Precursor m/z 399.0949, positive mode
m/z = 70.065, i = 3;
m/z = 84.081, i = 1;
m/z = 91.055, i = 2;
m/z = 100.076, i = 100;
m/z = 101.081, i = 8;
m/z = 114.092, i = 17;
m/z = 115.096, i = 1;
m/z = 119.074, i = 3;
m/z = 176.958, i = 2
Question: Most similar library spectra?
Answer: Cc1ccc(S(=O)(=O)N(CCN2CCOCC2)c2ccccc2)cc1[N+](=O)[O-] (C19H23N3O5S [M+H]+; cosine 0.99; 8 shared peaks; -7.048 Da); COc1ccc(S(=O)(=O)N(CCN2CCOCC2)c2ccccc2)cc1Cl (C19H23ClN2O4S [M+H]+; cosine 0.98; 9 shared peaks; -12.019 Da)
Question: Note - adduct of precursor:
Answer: [M+H]+
Question: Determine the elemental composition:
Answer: C18H20ClFN2O3S
Question: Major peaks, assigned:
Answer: 114.092 C6H12NO+, 100.076 C5H10NO+
Question: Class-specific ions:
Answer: 100.076 = methylene-morpholinium
Question: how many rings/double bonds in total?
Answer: 9
Question: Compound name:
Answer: 3-chloro-4-fluoro-N-[2-(morpholin-4-yl)ethyl]-N-phenylbenzene-1-sulfonamide
Question: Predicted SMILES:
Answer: O=S(=O)(c1ccc(F)c(Cl)c1)N(CCN1CCOCC1)c1ccccc1
Question: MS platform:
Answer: Bruker timsTOF Pro 2
Question: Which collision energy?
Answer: 40 eV
Question: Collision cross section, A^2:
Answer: 186.0
